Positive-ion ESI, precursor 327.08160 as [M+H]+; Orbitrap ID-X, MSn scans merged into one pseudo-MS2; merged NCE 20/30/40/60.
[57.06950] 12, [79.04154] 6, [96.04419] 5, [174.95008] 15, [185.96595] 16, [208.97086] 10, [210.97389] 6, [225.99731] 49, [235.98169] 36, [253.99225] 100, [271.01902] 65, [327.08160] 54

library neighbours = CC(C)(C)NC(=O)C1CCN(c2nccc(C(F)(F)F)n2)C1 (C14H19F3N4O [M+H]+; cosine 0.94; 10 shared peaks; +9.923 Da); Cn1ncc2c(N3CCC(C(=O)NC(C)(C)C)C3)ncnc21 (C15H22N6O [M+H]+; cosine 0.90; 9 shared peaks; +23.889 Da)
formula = C13H19BrN4O
smiles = CC(C)(C)NC(=O)C1CCN(c2ncc(Br)cn2)C1
